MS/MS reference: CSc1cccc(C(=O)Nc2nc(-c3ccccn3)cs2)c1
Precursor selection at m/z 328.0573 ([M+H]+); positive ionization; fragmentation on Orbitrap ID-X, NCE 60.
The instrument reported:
'151.0211': 100 <C8H7OS+>
'141.0366': 78
'44.9792': 29 <CHS+>
'79.0539': 24 <C6H7+>
'123.0260': 19 <C7H7S+>
